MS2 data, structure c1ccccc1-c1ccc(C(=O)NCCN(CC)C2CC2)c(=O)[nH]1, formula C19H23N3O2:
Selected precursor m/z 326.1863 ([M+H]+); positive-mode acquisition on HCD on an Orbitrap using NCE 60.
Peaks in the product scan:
197.0708/1.000 = C12H9N2O+
198.0550/0.141 = C12H8NO2+
179.0603/0.093 = C12H7N2+
115.0542/0.053
241.0979/0.053 = C14H13N2O2+
